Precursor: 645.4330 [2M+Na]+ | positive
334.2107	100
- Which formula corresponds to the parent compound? C16H29N3O3
- Write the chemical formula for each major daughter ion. 334.2107 C16H29N3NaO3+
- Double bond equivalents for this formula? 4
- MS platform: Bruker timsTOF Pro 2
- Energy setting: 20 eV
- CCS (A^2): 256.3
